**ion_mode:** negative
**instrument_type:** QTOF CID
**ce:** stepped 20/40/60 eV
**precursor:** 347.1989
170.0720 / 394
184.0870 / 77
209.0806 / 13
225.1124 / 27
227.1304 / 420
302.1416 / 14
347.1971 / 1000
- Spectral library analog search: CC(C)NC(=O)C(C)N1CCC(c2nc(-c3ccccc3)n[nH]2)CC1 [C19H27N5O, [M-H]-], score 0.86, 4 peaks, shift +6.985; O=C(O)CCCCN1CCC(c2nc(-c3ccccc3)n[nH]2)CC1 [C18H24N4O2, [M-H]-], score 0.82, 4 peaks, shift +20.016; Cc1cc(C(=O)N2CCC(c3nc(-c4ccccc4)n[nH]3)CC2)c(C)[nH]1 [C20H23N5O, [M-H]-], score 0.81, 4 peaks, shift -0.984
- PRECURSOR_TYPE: [M-H]-
- State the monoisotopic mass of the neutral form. 348.2062
- Which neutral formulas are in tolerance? C20H24N6 (-0.2 ppm), C18H33ClO4 (-1.6 ppm), C19H28F4O (-4.2 ppm), C14H26F2N6O2 (-6.8 ppm), C10H27F3N8S (+8.7 ppm); 31 CHNOPSFCl formulas within 10 ppm
- Top-ranked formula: C20H24N6
- Candidate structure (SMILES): c1ccc(-c2n[nH]c(C3CCN(Cc4cnn5c4CCC5)CC3)n2)cc1
